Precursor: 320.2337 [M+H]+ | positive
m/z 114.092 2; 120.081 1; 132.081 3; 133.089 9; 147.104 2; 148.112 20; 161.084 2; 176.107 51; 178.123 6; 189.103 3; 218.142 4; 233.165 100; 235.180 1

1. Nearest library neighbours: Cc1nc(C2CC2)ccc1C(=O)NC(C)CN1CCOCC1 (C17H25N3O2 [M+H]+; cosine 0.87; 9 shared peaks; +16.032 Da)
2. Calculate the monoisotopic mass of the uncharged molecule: 319.2260
3. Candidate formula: C18H29N3O2
4. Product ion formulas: 233.165 C14H21N2O+; 178.123 C11H16NO+; 176.107 C11H14NO+; 148.112 C10H14N+; 133.089 C9H11N+
5. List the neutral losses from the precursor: C4H9NO (morpholine) to 233.165
6. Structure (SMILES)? CCc1nc(C(C)C)ccc1C(=O)N(C)CCN1CCOCC1
7. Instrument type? Bruker timsTOF Pro 2
8. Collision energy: 40 eV
9. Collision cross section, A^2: 182.7
